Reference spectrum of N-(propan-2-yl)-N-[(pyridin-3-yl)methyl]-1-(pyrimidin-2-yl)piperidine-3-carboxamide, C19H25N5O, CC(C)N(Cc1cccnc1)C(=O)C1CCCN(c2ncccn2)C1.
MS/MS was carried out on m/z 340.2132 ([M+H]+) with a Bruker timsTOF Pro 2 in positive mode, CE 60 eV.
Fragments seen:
strong (>30%): 162.103 134.072 108.057
medium (5-30%): 122.072 106.041 97.041 92.051 79.030
CCS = 178.6
